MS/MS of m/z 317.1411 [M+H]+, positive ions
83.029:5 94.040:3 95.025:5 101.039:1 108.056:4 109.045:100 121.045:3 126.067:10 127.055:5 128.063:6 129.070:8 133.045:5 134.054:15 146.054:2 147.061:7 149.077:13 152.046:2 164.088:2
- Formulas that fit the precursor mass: C16H17FN4O2 (+0.9 ppm), C9H17FN10S (-1.3 ppm), C11H26ClN2O4P (+6.2 ppm), C11H20N6O3S (+6.5 ppm); 47 CHNOPSFCl formulas within 10 ppm
- Which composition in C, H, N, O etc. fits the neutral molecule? C16H17FN4O2
- What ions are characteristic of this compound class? 109.045 = fluorobenzyl
- Proposed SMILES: O=C(Nc1ccnc(OC)n1)N1CCCC1c1ccc(F)cc1
- MS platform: Bruker timsTOF Pro 2
- Which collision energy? 60 eV
- Collision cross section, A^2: 170.5
